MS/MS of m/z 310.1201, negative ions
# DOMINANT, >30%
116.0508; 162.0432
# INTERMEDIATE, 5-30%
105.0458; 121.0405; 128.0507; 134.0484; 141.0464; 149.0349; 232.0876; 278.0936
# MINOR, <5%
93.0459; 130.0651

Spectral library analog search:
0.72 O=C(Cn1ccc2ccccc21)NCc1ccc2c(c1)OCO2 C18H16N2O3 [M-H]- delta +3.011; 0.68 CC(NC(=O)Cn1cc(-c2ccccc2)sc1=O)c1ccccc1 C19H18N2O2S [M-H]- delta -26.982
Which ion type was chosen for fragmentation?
[M-H]-
Possible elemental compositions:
C9H19ClFN7O2 (+0.3 ppm), C17H17N3O3 (+1.2 ppm), C9H18F5N3O3 (+1.7 ppm), C10H22FN5OS2 (+7.7 ppm); 37 CHNOPSFCl formulas within 10 ppm
Formula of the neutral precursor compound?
C17H17N3O3
MS2 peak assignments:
162.0432 C8H6N2O2-; 149.0349 C7H5N2O2-; 121.0405 C6H5N2O-; 116.0508 C8H6N-; 105.0458 C6H5N2-
Substructure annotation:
ester, amide, methoxy, benzene ring, indole
Give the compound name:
methyl 3-[2-(1H-indol-3-yl)acetamido]-5-methyl-1H-pyrrole-2-carboxylate
Give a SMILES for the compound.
C(=O)(OC)c1[nH]c(C)cc1NC(=O)Cc1c[nH]c2ccccc12
Which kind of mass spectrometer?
Bruker timsTOF Pro 2
Which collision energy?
40 eV
CCS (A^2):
172.7
